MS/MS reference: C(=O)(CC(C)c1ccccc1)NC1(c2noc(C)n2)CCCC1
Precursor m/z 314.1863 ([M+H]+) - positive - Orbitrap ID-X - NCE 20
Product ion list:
84.0807 : 221 | 105.0698 : 236 | 109.0759 : 127 | 151.0865 : 569 | 164.1070 : 64 | 168.1130 : 999 | 314.1858 : 47
